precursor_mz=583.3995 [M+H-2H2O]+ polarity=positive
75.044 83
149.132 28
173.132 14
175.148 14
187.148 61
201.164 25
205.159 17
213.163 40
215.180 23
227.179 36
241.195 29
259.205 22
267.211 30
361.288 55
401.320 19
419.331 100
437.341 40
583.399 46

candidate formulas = C36H58O8 (+0.3 ppm), C37H59FO4S (+2.5 ppm), C33H63Cl2F3O2 (-3.8 ppm); 103 CHNOPSFCl formulas within 5 ppm
formula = C36H58O8
rdbe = 8
np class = Terpenoids > Triterpenoids
smiles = CC1OC(OC2CCC3(C)C(CCC4(C)C3C=CC35OCC6(CCC(C)(C)CC63)C(O)CC45C)C2(C)CO)C(O)C(O)C1O
main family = Apiaceae
instrument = Orbitrap ID-X
collision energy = 20% (normalized)
